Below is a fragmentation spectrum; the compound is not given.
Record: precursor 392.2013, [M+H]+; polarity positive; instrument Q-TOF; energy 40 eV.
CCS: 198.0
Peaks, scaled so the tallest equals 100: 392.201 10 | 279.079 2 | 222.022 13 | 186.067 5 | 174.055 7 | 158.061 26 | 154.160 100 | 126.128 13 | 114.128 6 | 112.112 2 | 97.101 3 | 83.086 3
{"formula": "C20H29N3O3S", "smiles": "C(C(C)NS(=O)(=O)c1ccc(-c2coc(C)n2)cc1)N1CC(C)CC(C)C1", "name": "N-[1-(3,5-dimethylpiperidin-1-yl)propan-2-yl]-4-(2-methyl-1,3-oxazol-4-yl)benzene-1-sulfonamide"}
